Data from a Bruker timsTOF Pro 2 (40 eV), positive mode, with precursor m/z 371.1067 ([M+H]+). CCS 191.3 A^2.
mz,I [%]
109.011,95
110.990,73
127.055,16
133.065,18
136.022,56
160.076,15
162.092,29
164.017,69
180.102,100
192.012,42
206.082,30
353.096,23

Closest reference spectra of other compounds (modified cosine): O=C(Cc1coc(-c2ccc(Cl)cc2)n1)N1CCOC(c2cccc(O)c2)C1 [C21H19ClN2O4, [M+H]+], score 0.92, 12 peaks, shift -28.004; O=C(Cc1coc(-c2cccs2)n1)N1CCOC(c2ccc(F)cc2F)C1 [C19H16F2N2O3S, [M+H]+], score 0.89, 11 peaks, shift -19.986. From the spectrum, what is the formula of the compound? C19H18N2O4S. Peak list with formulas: 180.102 C10H14NO2+; 164.017 C8H6NOS+; 136.022 C7H6NS+. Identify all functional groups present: amide; phenol; benzene ring; morpholine; thiophene. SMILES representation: o1cc(CC(=O)N2CCOC(c3cccc(O)c3)C2)nc1-c1cccs1.
